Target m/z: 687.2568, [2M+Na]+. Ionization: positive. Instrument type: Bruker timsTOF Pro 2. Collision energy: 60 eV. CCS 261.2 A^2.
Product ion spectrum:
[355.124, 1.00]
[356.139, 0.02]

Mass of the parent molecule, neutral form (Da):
332.1336
Which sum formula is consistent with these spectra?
C18H18F2N2O2
